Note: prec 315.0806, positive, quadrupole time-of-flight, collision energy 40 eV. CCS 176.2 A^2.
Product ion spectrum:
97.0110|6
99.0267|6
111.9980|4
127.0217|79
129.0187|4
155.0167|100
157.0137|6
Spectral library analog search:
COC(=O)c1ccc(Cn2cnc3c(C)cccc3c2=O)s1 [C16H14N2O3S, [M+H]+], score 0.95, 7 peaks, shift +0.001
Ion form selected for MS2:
[M+H]+
Neutral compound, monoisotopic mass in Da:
314.0725
Formula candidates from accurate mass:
C16H14N2O3S (+2.6 ppm), C13H12F2N2O5 (+6.0 ppm), C11H18ClF2N2O2P (-9.3 ppm), C10H19ClN2O5S (+9.6 ppm), C12H18Cl2F2N2O (-9.9 ppm); 68 CHNOPSFCl formulas within 10 ppm
Which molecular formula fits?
C16H14N2O3S
Identify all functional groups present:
ester, methoxy, benzene ring, thiophene, pyrimidine
2D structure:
COC(=O)c1ccc(Cn2cnc3ccc(C)cc3c2=O)s1
